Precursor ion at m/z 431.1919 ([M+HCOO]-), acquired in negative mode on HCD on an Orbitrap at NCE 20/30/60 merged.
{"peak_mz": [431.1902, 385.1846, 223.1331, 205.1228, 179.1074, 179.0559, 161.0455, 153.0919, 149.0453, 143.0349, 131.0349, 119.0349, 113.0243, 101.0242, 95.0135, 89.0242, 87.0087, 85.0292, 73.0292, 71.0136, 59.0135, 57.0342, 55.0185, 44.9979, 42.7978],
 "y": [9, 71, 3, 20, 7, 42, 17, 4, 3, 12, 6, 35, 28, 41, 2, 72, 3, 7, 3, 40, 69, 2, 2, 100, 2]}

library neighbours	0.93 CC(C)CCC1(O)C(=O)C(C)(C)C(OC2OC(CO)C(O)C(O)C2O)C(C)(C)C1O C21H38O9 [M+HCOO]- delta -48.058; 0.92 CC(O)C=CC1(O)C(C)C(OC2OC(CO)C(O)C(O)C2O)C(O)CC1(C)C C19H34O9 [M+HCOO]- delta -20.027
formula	C19H30O8
diagnostic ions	113.0243 = hexuronic-acid or hexose ring fragment, 59.0135 = acetate or sugar cross-ring ion
np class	Terpenoids / Apocarotenoids
smiles	CC1=CC(=O)CC(C)(C)C1C=CC(CO)OC1OC(CO)C(O)C(O)C1O
reported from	Opuntia ficus-indica
